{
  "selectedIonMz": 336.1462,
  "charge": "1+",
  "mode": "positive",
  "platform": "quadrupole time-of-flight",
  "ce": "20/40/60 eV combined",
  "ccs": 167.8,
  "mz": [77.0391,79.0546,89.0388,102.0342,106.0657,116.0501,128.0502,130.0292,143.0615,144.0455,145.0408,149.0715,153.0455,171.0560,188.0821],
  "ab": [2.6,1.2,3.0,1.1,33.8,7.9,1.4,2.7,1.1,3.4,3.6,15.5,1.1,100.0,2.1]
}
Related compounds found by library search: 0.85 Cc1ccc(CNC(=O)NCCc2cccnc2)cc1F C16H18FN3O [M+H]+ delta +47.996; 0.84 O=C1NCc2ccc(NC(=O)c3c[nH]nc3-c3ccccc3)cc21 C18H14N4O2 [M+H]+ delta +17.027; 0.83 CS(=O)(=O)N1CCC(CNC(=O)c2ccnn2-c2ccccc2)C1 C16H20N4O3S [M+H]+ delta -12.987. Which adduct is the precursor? [M+H]+. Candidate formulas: C12H23Cl2N7 (-0.8 ppm), C18H17N5O2 (+2.1 ppm), C14H22FNO7 (+2.7 ppm), C13H18ClN9 (+4.6 ppm), C15H21N5O2S (-8.0 ppm); 50 CHNOPSFCl formulas within 10 ppm. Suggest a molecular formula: C18H17N5O2. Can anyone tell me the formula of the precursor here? C18H18N5O2+. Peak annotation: 171.0560 C10H7N2O+, 149.0715 C8H9N2O+, 145.0408 C8H5N2O+, 116.0501 C8H6N+, 106.0657 C7H8N+. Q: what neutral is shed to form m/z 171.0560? C8H11N3O. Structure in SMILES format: NC(=O)Nc1ccc(CNC(=O)c2ccccc2-n2cccn2)cc1.
